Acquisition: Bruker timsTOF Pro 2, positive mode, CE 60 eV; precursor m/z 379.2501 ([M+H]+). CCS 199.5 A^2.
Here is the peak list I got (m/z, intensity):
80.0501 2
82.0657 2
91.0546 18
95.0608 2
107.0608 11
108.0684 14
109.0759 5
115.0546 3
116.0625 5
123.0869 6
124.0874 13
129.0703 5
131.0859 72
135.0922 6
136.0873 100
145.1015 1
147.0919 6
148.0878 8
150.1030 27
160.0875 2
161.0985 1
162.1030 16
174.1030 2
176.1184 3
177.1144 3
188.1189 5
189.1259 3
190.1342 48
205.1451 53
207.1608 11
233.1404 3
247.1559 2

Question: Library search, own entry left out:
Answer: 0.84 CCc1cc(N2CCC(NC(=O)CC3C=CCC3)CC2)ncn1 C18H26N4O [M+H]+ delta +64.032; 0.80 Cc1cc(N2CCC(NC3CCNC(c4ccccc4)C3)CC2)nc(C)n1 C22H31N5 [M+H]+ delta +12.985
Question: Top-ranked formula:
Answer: C23H30N4O
Question: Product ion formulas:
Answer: 205.1451 C11H17N4+; 190.1342 C11H16N3+; 162.1030 C9H12N3+; 150.1030 C8H12N3+; 136.0873 C7H10N3+; 131.0859 C10H11+; 108.0684 C6H8N2+; 91.0546 C7H7+
Question: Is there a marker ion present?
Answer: 91.0546 = benzyl/tropylium
Question: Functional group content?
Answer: amide; benzene ring; piperidine; pyrimidine
Question: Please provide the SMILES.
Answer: c1ccc2c(c1)C(CC(=O)NC1CCN(c3cc(C)nc(C)n3)CC1)CCC2
